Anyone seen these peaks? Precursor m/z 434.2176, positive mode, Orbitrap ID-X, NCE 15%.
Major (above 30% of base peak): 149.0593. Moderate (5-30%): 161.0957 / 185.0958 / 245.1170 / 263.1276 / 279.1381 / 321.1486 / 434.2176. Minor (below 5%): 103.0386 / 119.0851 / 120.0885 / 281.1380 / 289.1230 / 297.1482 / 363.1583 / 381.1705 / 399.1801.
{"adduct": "[M+NH4]+", "formula": "C23H28O7", "groups": "alcohol; benzene ring", "smiles": "CCc1ccc(C2OC(CO)C(O)C(O)C2O)cc1Cc1ccc2c(c1)OCCO2", "name": "Licogliflozin"}
